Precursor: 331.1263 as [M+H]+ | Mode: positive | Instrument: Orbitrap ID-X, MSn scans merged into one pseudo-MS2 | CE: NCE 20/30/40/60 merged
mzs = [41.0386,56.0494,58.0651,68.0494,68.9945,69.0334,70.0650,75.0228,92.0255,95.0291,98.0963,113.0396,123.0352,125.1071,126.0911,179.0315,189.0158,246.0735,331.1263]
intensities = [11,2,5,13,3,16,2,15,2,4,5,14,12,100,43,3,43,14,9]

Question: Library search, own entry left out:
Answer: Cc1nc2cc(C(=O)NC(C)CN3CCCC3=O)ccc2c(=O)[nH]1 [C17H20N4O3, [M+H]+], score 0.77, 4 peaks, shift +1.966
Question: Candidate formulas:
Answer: C15H17F3N2O3 (-0.3 ppm), C10H23N2O8P (-0.5 ppm), C11H16F2N8S (+1.1 ppm), C13H28ClO3PS (+1.5 ppm), C12H18N4O7 (+4.5 ppm); 34 CHNOPSFCl formulas within 5 ppm
Question: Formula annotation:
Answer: C15H17F3N2O3
Question: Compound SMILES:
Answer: c1(C(=O)NC(C)CN2CCCC2=O)ccc(OC(F)(F)F)cc1
